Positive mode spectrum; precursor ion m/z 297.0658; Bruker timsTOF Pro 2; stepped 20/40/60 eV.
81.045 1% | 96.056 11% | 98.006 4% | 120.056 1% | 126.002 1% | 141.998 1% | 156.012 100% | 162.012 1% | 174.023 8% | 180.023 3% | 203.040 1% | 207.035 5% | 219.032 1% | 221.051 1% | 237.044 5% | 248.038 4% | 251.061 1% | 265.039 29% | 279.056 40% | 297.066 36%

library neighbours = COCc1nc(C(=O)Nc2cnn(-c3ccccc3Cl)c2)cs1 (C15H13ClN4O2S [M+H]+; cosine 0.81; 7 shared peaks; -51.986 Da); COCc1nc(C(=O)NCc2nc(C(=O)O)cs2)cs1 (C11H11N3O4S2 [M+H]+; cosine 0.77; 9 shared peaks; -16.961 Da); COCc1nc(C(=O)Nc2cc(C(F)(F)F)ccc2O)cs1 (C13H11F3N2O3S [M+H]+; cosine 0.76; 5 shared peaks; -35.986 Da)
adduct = [M+H]+
neutral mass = 296.0579
formula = C11H12N4O4S
groups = carboxylic acid, amide, methoxy, pyrazole, thiazole
smiles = COCc1nc(C(=O)Nc2ccn(CC(=O)O)n2)cs1
